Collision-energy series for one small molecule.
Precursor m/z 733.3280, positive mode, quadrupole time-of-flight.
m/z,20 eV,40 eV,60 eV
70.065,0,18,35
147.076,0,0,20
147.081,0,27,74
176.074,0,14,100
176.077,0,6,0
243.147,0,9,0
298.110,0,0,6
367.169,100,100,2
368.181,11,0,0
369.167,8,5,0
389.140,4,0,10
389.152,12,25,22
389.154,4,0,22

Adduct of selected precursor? [2M+H]+
What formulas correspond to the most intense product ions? 176.074 C7H14NO2S+, 147.081 C10H11O+, 70.065 C4H8N+
Best-fit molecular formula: C18H26N2O4S
Can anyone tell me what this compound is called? N-[2-(2,3-dihydro-1-benzofuran-5-yl)ethyl]-1-(propane-1-sulfonyl)pyrrolidine-2-carboxamide
Tentative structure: CCCS(=O)(=O)N1CCCC1C(=O)NCCc1ccc2c(c1)CCO2
